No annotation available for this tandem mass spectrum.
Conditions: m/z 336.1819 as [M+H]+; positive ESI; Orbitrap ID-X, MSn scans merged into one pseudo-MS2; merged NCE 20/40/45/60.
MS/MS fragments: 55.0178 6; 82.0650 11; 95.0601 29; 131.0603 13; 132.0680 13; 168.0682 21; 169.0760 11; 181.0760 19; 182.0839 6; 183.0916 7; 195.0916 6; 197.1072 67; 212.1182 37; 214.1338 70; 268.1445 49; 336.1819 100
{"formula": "C19H21N5O", "smiles": "CC(C(=O)N1CCC(c2ccc3cccnc3n2)CC1)n1cccn1"}
